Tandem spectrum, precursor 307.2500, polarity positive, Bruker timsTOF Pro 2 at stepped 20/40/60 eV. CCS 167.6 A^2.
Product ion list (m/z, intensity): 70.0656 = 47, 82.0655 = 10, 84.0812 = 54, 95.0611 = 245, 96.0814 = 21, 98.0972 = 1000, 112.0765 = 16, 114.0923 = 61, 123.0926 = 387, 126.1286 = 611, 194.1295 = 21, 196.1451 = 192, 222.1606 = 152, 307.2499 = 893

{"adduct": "[M+H]+", "formula": "C17H30N4O", "smiles": "Cn1cc(C2(C)CN(CCCN3CCCCC3)CCO2)cn1"}
